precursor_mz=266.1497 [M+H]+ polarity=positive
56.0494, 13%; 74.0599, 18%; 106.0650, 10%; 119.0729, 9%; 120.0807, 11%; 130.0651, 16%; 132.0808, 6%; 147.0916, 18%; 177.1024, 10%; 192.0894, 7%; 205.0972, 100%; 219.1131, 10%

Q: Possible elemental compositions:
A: C11H21F2N3S (0.0 ppm), C13H19N3O3 (-0.8 ppm), C8H20ClN7O (+2.4 ppm), C7H20N7O2P (+3.1 ppm)
Q: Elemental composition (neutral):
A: C13H19N3O3
Q: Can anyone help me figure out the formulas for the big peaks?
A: 205.0972 C11H13N2O2+, 147.0916 C9H11N2+, 130.0651 C9H8N+, 74.0599 C3H8NO+, 56.0494 C3H6N+
Q: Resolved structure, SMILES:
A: NCC(O)CNc1ccc(N2CCOCC2=O)cc1
Q: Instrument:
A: Orbitrap ID-X
Q: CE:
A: NCE 60%
